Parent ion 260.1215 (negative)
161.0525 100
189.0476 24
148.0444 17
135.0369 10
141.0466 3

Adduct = [M-H]-
Neutral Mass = 261.1277
Candidate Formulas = C6H18ClF2N7 (+2.9 ppm), C14H16FN3O (+4.0 ppm), C8H18F3N3O3 (-4.8 ppm), C7H13F2N9 (+9.9 ppm); 12 CHNOPSFCl formulas within 10 ppm
Formula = C14H16FN3O
Fragments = 189.0476 C10H6FN2O-; 161.0525 C9H6FN2-; 148.0444 C8H5FN2-
Smiles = O=C(CCc1nc2c(F)cccc2[nH]1)N1CCCC1
Instrument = Bruker timsTOF Pro 2
Collision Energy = 40 eV
Ccs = 157.2
